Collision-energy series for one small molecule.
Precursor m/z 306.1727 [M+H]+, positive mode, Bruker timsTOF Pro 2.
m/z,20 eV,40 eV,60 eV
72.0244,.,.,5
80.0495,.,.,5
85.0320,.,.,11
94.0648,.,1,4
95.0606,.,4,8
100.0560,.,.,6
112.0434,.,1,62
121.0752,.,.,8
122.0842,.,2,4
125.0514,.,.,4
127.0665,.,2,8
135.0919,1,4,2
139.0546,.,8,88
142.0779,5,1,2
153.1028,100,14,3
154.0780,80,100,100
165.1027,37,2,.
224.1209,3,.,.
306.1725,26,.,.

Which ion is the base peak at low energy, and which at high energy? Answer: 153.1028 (C8H13N2O+) and 154.0780 (C7H9FN3+), respectively.
FORMULA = C15H20FN5O
SMILES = CCc1ncnc(NCC2CCOC2c2cnn(C)c2)c1F
NAME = rac-6-ethyl-5-fluoro-N-{[(2R,3S)-2-(1-methyl-1H-pyrazol-4-yl)oxolan-3-yl]methyl}pyrimidin-4-amine
